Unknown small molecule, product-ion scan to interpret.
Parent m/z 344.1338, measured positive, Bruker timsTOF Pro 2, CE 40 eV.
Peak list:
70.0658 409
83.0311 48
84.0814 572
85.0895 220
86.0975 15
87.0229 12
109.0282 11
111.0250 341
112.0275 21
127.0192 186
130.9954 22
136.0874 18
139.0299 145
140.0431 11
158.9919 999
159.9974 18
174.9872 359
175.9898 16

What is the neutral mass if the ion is [M+H]+? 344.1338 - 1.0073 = 343.1265 Da.
Taking C16H22FNO4S from the 60 candidates at 10 ppm (+3.4 ppm error, RDBE 6).
Going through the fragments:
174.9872 C6H4FO3S+, loss of C10H19NO
158.9919 C6H4FO2S+, loss of C10H19NO2
111.0250 C6H4FO+, loss of C10H19NO3S
85.0895 C5H11N+, loss of C11H12FO4S
84.0814 C5H10N+, loss of C11H13FO4S
70.0658 C4H8N+, loss of C12H15FO4S
Answer: N-cyclopropyl-N-ethyl-3-fluoro-4-(oxan-4-yloxy)benzene-1-sulfonamide; C16H22FNO4S; CCN(C1CC1)S(=O)(=O)c1ccc(OC2CCOCC2)c(F)c1
